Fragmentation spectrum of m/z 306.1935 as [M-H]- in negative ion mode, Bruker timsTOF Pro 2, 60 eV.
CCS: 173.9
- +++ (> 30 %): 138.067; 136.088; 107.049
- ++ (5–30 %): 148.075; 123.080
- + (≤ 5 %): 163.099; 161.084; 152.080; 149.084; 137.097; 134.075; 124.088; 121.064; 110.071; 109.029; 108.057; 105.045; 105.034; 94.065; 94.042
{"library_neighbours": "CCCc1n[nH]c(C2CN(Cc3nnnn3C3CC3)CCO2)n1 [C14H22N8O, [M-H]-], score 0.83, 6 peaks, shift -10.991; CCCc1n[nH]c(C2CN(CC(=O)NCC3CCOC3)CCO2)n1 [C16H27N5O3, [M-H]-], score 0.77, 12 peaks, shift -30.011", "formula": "C15H25N5O2", "rdbe": "6", "smiles": "C1CCN(C(=O)CN2CCOC(c3nc(CCC)n[nH]3)C2)C1"}
